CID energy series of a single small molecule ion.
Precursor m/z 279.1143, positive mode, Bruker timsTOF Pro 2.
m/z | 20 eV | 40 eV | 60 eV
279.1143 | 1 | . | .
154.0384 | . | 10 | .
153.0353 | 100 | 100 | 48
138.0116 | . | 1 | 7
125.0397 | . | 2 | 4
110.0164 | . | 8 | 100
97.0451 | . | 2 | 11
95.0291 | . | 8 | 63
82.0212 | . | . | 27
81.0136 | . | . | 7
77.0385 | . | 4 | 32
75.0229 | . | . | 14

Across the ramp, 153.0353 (C8H6FO2+) is the base peak at the low end and 110.0164 (C6H3FO+) at the high end.
{"adduct": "[M+H]+", "fragments": "153.0353 C8H6FO2+, 110.0164 C6H3FO+, 97.0451 C6H6F+, 95.0291 C6H4F+, 82.0212 C5H3F+, 77.0385 C6H5+, 75.0229 C6H3+", "formula": "C14H15FN2O3", "smiles": "O(C)c1ccc(C(=O)N(C)Cc2cc(C)on2)c(F)c1", "name": "2-fluoro-4-methoxy-N-methyl-N-[(5-methyl-1,2-oxazol-3-yl)methyl]benzamide"}
